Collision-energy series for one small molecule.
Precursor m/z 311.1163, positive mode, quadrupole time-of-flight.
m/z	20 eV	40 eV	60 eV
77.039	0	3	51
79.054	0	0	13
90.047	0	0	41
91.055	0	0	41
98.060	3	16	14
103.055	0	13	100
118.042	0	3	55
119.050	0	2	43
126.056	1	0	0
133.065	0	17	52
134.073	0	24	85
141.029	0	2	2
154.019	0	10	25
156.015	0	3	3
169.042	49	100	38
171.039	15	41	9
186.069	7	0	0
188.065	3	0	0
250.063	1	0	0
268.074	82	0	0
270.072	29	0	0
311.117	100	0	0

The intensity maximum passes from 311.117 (C15H20ClN2O3+) at low energy to 103.055 (C8H7+) at high energy.
adduct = [M+H]+
formula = C15H19ClN2O3
smiles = COc1ccc(CCNC(=O)C2CC(=O)N(C)C2)c(Cl)c1
